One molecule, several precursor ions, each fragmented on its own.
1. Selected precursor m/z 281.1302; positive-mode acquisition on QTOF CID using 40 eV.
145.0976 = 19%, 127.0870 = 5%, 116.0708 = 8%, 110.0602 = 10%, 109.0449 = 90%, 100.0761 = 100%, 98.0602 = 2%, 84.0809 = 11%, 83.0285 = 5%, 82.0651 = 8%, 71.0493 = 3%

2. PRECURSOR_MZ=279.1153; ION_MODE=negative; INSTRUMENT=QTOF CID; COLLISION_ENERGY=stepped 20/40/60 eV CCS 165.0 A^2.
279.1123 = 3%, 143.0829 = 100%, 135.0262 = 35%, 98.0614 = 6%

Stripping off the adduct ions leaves 280.1229 from 281.1302 as [M+H]+, 280.1226 from 279.1153 as [M-H]-.
Question: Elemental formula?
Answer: C14H17FN2O3
Question: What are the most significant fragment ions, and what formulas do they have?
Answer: from the [M-H]- precursor, 143.0829 C6H11N2O2-, 135.0262 C8H4FO-, 98.0614 C5H8NO-
Question: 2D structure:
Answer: NC(=O)C1(O)CCCN(C(=O)Cc2cccc(F)c2)C1
